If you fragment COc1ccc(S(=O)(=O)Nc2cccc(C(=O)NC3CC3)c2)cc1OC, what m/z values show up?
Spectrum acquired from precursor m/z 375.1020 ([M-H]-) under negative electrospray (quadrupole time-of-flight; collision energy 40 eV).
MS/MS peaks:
281.093	1000
359.070	219 <C17H15N2O5S->
345.055	212 <C16H13N2O5S->
331.075	122 <C16H15N2O4S->
295.109	116
198.056	110
253.098	90
277.040	85
CCS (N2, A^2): 189.8
